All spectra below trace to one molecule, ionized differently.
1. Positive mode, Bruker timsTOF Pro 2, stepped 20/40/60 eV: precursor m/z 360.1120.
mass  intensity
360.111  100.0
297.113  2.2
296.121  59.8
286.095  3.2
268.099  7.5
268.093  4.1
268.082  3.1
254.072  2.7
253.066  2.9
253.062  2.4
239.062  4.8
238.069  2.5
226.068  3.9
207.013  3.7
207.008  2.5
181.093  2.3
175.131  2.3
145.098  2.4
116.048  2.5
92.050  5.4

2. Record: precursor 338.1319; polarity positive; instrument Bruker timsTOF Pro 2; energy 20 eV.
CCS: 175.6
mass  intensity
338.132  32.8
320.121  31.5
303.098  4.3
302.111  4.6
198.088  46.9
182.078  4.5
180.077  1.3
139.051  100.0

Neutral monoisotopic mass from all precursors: 337.1228 from 360.1120 as [M+Na]+, 337.1246 from 338.1319 as [M+H]+.
formula	C16H17F2N3O3
fragments	from the [M+H]+ precursor, 320.121 C16H16F2N3O2+; 302.111 C16H14F2N3O+; 198.088 C8H12N3O3+; 182.078 C10H10F2N+
smiles	COc1cc(C(=O)N2CC(O)CC2c2cc(F)ccc2F)nn1C
name	5-(2,5-difluorophenyl)-1-(5-methoxy-1-methyl-1H-pyrazole-3-carbonyl)pyrrolidin-3-ol
